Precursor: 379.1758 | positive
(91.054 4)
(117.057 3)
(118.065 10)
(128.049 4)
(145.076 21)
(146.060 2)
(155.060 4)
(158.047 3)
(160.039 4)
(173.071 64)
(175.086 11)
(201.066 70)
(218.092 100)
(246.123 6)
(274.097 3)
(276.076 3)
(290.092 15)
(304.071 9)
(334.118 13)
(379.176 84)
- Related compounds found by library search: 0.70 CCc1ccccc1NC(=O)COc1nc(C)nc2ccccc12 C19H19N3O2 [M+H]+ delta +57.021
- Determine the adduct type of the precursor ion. [M+H]+
- Candidate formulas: C21H30O2S2 (-0.5 ppm), C12H28ClFN4O6 (+1.0 ppm), C19H24F2N4S (-1.2 ppm), C13H23F5N4O3 (-1.3 ppm), C21H22N4O3 (-1.8 ppm); 45 CHNOPSFCl formulas within 5 ppm
- Top-ranked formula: C21H22N4O3
- Informative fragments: 91.054 = benzyl/tropylium
- Unsaturation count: 13
- Elucidated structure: CCOc1ncc(C)c2c1C(c1ccc(C#N)cc1OC)C(C(N)=O)=C(C)N2
- Compound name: Finerenone
- Instrument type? Orbitrap ID-X, MSn scans merged into one pseudo-MS2
- Which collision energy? merged NCE 15/20/30/40/60
